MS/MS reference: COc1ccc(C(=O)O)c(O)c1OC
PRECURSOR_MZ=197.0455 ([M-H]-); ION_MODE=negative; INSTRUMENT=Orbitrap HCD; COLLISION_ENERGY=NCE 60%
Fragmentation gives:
MZ	95.013	123.008	138.031	166.998
INTENSITY	47	100	2	16
annotation	-	C6H3O3-	C7H6O3-	C7H3O5-
